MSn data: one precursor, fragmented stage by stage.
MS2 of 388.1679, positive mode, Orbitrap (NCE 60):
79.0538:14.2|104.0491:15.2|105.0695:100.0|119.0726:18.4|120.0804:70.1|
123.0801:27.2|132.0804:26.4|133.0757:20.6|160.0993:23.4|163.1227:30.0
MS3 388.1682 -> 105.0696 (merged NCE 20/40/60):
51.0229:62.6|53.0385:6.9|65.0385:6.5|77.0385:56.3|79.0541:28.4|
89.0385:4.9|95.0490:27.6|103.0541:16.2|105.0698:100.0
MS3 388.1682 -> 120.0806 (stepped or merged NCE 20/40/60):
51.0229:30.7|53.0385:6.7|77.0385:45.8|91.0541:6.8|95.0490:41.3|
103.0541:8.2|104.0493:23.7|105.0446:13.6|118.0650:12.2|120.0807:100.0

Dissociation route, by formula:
C20H26N3O3S+ -(C12H17N3O3S)-> C8H9+
C20H26N3O3S+ -(C12H16N2O3S)-> C8H10N+
Q: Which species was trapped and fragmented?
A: [M+H]+
Q: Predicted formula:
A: C20H25N3O3S
Q: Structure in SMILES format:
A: Cc1ccc(C)c(S(=O)(=O)NCC(=O)N2CCN(c3ccccc3)CC2)c1
